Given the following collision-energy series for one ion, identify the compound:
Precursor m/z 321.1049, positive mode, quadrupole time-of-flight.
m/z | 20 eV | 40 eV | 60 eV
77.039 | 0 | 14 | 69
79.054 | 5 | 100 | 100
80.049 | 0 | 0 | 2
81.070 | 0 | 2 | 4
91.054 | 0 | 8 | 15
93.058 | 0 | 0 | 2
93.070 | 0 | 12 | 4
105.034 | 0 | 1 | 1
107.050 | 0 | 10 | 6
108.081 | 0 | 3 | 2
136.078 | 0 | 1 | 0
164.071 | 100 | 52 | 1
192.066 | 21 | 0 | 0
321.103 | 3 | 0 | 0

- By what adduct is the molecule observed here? [M+H]+
- Major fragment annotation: 192.066 C10H10NO3+, 93.070 C7H9+, 91.054 C7H7+, 79.054 C6H7+, 77.039 C6H5+
- What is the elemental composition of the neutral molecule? C16H14F2N2O3
- Deduced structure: O=C(CN1C(=O)C2CC=CCC2C1=O)Nc1cc(F)ccc1F
